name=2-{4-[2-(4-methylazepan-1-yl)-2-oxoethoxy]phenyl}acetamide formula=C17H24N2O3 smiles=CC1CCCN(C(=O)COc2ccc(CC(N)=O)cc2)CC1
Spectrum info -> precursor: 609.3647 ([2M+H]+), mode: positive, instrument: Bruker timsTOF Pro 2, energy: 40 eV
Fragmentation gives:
strong (>30%): 305.1866 [C17H25N2O3+]
medium (5-30%): 154.1231 [C9H16NO+] 260.1645 [C16H22NO2+] 288.1604 [C17H22NO3+]
CCS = 251.2
